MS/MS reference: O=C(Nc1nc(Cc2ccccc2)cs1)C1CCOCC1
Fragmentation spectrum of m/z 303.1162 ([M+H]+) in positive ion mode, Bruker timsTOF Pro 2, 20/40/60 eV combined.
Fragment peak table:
67.054 (3) [C5H7+] 70.995 (5) 85.065 (6) [C5H9O+] 86.006 (4) [C3H4NS+] 91.055 (11) [C7H7+]
113.017 (66) [C4H5N2S+] 191.064 (100) [C10H11N2S+] 303.116 (68) [C16H19N2O2S+]
CCS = 171.8
